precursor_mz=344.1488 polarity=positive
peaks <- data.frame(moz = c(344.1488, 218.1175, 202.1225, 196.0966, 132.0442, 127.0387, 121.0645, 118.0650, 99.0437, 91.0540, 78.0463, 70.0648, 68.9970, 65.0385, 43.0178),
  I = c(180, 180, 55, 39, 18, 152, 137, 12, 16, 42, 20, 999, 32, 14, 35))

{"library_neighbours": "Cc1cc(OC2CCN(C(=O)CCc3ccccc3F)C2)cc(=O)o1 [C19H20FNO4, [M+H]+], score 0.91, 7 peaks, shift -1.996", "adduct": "[M+H]+", "formula": "C19H21NO5", "groups": "amide; methoxy; benzene ring; pyrrolidine", "smiles": "COc1cccc(CC(=O)N2CCC(Oc3cc(C)oc(=O)c3)C2)c1", "instrument": "Orbitrap ID-X, MSn scans merged into one pseudo-MS2", "collision_energy": "merged NCE 20/30/40/60"}
